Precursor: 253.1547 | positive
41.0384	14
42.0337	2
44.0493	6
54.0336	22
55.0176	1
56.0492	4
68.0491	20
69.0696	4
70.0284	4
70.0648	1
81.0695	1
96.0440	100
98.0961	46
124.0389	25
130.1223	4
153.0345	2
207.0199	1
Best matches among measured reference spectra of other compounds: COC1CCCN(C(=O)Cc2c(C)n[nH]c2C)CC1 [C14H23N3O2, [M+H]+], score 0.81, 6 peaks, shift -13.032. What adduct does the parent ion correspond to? [M+H]+. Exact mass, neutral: 252.1474. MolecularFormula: C13H20N2O3. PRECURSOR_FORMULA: C13H21N2O3+. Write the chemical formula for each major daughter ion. 124.0389 C6H6NO2+; 98.0961 C6H12N+; 96.0440 C5H6NO+; 68.0491 C4H6N+; 54.0336 C3H4N+. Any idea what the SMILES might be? COCC1CCN(C(=O)CCc2ccon2)CC1. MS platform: Orbitrap ID-X. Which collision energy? NCE 60.
